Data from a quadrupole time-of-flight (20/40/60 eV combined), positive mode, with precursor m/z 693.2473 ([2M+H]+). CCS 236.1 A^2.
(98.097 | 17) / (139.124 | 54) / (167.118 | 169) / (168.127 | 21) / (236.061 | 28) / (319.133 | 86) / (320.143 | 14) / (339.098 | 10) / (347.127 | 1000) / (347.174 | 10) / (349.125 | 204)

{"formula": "C17H19ClN4O2", "precursor_ion": "C34H39Cl2N8O4+", "groups": "lactam; tertiary amine; benzene ring; piperidine; piperazine; pyrimidine; aryl chloride", "smiles": "O=C1CN(Cc2nc3ccc(Cl)cc3c(=O)[nH]2)CC2CCCCN12"}
